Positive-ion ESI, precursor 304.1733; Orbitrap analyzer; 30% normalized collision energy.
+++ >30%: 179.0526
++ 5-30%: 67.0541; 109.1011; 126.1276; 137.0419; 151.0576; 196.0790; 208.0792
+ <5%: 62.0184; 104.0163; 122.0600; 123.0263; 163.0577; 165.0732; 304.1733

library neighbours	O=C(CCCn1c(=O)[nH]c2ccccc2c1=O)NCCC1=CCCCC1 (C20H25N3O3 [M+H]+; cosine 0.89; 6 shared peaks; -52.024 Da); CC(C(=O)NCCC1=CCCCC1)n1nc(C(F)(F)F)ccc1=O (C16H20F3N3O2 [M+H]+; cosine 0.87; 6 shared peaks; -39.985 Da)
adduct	[M+H]+
formula	C18H25NOS
precursor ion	C18H26NOS+
fragments	179.0526 C10H11OS+, 151.0576 C9H11S+, 137.0419 C8H9S+, 109.1011 C8H13+, 67.0541 C5H7+
groups	amide; thioether; benzene ring
smiles	Cc1ccc(SCCC(=O)NCCC2=CCCCC2)cc1
